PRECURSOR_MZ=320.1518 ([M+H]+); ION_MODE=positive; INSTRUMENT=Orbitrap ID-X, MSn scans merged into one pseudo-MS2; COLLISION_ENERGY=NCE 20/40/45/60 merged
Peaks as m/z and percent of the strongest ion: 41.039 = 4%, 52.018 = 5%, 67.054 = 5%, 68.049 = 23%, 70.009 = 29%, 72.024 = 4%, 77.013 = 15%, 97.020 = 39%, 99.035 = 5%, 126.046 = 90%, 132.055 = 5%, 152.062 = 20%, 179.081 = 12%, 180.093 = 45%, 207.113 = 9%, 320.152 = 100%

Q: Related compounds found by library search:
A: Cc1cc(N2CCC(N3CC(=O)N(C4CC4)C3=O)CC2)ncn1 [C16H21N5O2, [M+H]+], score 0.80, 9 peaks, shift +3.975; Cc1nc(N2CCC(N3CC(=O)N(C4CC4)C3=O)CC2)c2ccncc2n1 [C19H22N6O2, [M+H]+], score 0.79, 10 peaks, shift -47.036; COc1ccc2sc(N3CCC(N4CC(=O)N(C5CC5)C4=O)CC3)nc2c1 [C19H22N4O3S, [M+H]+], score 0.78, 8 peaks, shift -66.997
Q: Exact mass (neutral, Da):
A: 319.1445
Q: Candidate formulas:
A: C15H18FN5O2 (+0.2 ppm), C11H23F2NO7 (+0.8 ppm), C9H24Cl2FN7 (-2.8 ppm), C10H18F5N5O (+4.3 ppm); 16 CHNOPSFCl formulas within 5 ppm
Q: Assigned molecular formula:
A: C15H18FN5O2
Q: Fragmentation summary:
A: 180.093 C9H11FN3+; 126.046 C5H5FN3+; 97.020 C4H2FN2+
Q: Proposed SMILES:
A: O=C1CN(C2CCN(c3ncncc3F)CC2)C(=O)N1C1CC1
